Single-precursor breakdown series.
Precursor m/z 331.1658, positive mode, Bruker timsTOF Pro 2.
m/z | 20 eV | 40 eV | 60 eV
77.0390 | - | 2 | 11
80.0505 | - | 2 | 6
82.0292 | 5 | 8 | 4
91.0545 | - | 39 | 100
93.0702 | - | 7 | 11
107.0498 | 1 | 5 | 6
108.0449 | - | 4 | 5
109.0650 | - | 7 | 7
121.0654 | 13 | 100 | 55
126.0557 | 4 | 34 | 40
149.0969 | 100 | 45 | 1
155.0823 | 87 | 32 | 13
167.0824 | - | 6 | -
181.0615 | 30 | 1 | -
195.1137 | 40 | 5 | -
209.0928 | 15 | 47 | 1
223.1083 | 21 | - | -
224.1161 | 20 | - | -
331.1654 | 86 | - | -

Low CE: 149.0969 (C10H13O+) most intense. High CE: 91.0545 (C7H7+) most intense.
adduct	[M+H]+
fragments	224.1161 C11H16N2O3+; 223.1083 C11H15N2O3+; 209.0928 C10H13N2O3+; 195.1137 C10H15N2O2+; 181.0615 C8H9N2O3+; 155.0823 C7H11N2O2+; 149.0969 C10H13O+; 126.0557 C6H8NO2+
formula	C18H22N2O4
smiles	C1C(c2cc(CO)on2)CN1C(=O)C(CC)Oc1cccc(C)c1
